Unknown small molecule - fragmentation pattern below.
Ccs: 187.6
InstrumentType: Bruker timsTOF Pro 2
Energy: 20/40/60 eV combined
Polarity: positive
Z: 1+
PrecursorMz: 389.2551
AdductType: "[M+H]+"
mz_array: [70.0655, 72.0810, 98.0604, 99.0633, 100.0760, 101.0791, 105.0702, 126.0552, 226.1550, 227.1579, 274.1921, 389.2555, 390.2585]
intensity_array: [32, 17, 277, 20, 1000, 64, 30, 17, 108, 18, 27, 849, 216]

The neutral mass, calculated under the [M+H]+ assumption, is 389.2551 - 1.0073 = 388.2478 Da.
Accurate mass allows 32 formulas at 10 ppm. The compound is C21H32N4O3 (+1.0 ppm, 8 rings plus double bonds).
Key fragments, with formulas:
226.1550 C11H20N3O2+, loss of C10H13NO
100.0760 C5H10NO+, loss of C16H23N3O2; methylene-morpholinium
98.0604 C5H8NO+, loss of C16H25N3O2
70.0655 C4H8N+, loss of C17H25N3O3
The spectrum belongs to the C21H32N4O3 compound CC(NC(=O)CCN1CCN(C(=O)CN2CCOCC2)CC1)c1ccccc1.
